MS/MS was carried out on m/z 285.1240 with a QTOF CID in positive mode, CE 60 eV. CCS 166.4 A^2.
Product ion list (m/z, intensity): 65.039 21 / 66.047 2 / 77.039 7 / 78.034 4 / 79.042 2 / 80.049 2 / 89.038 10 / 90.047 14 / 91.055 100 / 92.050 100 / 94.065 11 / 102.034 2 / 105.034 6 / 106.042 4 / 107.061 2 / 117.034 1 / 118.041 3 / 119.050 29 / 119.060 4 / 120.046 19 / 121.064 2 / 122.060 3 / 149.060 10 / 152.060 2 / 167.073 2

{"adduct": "[M+H]+", "neutral_mass": "284.1161", "precursor_ion": "C16H17N2O3+", "fragments": "149.060 C9H9O2+, 120.046 C7H6NO+, 119.050 C8H7O+, 94.065 C6H8N+, 92.050 C6H6N+, 91.055 C7H7+, 90.047 C7H6+, 89.038 C7H5+", "formula": "C16H16N2O3", "smiles": "c1ccnc(C)c1C(=O)NCc1cccc(C(=O)OC)c1"}
